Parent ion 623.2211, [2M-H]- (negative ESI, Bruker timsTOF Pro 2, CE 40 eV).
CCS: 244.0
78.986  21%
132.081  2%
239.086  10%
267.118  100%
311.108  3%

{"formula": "C14H20N2O4S", "fragments": "239.086 C11H15N2O2S-; 78.986 CH3O2S-", "smiles": "Cc1ccccc1C(C(=O)O)N1CCN(S(C)(=O)=O)CC1", "name": "2-(4-methanesulfonylpiperazin-1-yl)-2-(2-methylphenyl)acetic acid"}
